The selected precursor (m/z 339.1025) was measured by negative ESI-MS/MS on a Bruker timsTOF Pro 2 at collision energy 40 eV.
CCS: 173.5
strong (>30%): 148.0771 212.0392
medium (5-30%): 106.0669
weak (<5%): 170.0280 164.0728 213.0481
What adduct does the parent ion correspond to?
[M-H]-
Give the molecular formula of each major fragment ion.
212.0392 C9H10NO3S-; 148.0771 C9H10NO-; 106.0669 C7H8N-
Annotate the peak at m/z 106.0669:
C7H8N-
Write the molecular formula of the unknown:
C15H20N2O5S
Compute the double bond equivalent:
7
What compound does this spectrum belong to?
1-(3-acetamido-4-methylbenzenesulfonyl)piperidine-2-carboxylic acid
Output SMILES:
CC(=O)Nc1cc(S(=O)(=O)N2CCCCC2C(=O)O)ccc1C
